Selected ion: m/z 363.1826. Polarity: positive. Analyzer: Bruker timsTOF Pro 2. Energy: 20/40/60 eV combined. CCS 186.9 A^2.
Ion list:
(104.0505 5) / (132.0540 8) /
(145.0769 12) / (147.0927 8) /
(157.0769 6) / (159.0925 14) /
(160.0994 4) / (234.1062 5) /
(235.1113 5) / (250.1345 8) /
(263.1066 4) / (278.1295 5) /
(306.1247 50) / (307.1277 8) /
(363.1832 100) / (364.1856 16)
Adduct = [M+H]+
Candidate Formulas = C10H25ClF2N8O2 (-1.1 ppm), C21H22N4O2 (+2.9 ppm), C12H28ClFN4O5 (+5.8 ppm), C18H26N4O2S (-6.4 ppm); 63 CHNOPSFCl formulas within 10 ppm
Formula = C21H22N4O2
Smiles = CCc1nc2ccccc2n1CC(=O)Nc1cccc(C(=O)NC2CC2)c1
Name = N-cyclopropyl-3-[2-(2-ethyl-1H-1,3-benzodiazol-1-yl)acetamido]benzamide
